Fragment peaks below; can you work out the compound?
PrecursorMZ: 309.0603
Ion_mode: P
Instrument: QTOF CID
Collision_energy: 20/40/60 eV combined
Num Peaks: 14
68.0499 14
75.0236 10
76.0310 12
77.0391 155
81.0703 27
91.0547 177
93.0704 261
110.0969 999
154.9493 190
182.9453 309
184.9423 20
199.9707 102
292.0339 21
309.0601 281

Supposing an [M+H]+ ion, M works out to 309.0603 - 1.0073 = 308.0530 Da.
Elemental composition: C14H17BrN2O, +1.9 ppm, RDBE 7.
Observed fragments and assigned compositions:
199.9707 C7H7BrNO+, loss of C7H11N
182.9453 C7H4BrO+, loss of C7H14N2
154.9493 C6H4Br+, loss of C8H14N2O
110.0969 C7H12N+, loss of C7H6BrNO
93.0704 C7H9+, loss of C7H9BrN2O
91.0547 C7H7+, loss of C7H11BrN2O
77.0391 C6H5+, loss of C8H13BrN2O; phenyl
The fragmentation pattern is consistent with O=C(NC1CC2CCC1NC2)c1ccccc1Br, formula C14H17BrN2O.
